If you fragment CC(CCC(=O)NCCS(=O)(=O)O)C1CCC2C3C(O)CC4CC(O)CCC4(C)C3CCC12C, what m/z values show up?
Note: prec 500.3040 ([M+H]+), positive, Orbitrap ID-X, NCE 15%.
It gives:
|m/z|abundance|
|:-:|:-:|
|126.0217|4|
|160.0426|16|
|179.0873|100|
|208.0639|3|
|357.1681|5|
|464.2845|36|
